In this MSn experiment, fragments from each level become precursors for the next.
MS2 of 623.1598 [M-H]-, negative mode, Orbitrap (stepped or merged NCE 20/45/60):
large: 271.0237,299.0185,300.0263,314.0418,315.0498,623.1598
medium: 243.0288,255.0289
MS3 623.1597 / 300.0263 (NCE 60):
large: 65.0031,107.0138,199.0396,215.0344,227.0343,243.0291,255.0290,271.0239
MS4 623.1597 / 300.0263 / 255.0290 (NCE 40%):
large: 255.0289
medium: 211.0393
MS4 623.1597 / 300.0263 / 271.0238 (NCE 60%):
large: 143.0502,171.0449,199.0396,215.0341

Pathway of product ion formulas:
C28H31O16-, minus C13H23O9 gives C15H8O7-, minus CHO2 gives C14H7O5-
C28H31O16-, minus C13H23O9 gives C15H8O7-, minus CHO gives C14H7O6-
1. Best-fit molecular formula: C28H32O16
2. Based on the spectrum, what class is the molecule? Flavonoid glycosides
3. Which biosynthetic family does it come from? Shikimates and Phenylpropanoids; Flavonoids
4. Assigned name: Narcissoside
5. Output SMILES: COc1cc(-c2oc3cc(O)cc(O)c3c(=O)c2OC2OC(COC3OC(C)C(O)C(O)C3O)C(O)C(O)C2O)ccc1O
